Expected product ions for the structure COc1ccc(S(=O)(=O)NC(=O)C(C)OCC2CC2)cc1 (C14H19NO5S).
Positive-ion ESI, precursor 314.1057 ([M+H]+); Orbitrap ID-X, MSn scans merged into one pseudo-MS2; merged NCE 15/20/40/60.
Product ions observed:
S (over 30%): [77.0385 92.0257 95.0492 123.0440 125.0597 171.0111]
M (5 to 30%): [51.0229 54.0464 55.0542 63.0229 64.0307 79.0542 107.0491 260.0588]
